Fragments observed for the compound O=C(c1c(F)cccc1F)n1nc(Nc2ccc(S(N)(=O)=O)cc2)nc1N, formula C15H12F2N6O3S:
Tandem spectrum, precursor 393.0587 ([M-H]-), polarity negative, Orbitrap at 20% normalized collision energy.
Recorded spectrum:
m/z  I(rel) %
151.0313  10
221.0134  100
241.0196  3
373.0507  100
393.0572  4
